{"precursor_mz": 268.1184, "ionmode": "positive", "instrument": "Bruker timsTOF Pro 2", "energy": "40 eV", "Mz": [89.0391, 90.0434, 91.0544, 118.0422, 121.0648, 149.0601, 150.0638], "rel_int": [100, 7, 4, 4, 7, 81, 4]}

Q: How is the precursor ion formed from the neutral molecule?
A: [M+H]+
Q: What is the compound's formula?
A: C13H17NO5
Q: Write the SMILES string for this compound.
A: COCc1ccc(C(=O)NCC(C)(O)C(=O)O)cc1
